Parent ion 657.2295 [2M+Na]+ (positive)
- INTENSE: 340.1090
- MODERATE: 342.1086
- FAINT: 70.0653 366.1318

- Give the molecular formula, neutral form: C16H19N3O2S
- Report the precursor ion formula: C32H38N6NaO4S2+
- Report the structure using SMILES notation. O=C(CCc1cccs1)N1CCCC1c1noc(C2CC2)n1
- Instrument: Bruker timsTOF Pro 2
- Which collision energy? stepped 20/40/60 eV
- Collision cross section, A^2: 247.4
